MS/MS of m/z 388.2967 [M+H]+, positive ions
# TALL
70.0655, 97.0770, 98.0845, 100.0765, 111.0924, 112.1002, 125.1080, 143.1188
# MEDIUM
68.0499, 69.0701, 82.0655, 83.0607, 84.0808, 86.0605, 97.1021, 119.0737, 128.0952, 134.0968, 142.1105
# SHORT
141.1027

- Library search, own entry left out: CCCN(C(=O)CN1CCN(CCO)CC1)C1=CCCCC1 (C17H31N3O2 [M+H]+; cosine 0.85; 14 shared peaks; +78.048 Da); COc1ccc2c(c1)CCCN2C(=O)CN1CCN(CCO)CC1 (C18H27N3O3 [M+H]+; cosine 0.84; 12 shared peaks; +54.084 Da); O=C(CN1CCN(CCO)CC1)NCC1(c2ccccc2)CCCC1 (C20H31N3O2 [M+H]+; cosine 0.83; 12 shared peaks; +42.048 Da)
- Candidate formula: C23H37N3O2
- Translate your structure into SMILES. CCc1ccccc1NC(=O)CN1CCN(CCOC2CCCCC2C)CC1
- Can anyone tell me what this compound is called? N-(2-ethylphenyl)-2-(4-{2-[(2-methylcyclohexyl)oxy]ethyl}piperazin-1-yl)acetamide
- MS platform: Bruker timsTOF Pro 2
- Collision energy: 60 eV
- Collision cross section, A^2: 197.9
